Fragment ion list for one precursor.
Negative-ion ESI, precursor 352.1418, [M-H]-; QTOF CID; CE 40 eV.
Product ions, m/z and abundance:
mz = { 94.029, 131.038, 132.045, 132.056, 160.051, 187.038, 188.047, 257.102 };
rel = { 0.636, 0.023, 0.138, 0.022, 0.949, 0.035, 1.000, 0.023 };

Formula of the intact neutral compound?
C18H19N5O3
Q: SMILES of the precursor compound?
Cc1[nH]c2ccnn2c(=O)c1CC(=O)N1CCC(Oc2ccncc2)C1
